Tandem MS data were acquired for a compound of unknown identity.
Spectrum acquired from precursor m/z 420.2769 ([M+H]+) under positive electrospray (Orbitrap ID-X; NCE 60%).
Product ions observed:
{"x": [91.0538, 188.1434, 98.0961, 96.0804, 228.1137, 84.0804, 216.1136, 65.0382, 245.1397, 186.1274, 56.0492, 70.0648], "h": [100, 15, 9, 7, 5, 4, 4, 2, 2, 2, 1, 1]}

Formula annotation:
C25H33N5O
Proposed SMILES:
O=C1N(CC2CCN(Cc3ccccc3)CC2)CC(C)CN1c1cccc(C(=N)N)c1
